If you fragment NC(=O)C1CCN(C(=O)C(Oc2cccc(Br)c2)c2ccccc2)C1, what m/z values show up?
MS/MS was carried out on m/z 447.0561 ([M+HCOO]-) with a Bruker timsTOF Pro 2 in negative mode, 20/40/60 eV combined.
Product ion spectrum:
	78.9178 (5) = Br-
	113.0710 (100) = C5H9N2O-
	170.9433 (26) = C6H4BrO-
	286.9762 (17)
	401.0517 (81) = C19H18BrN2O3-
CCS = 198.5
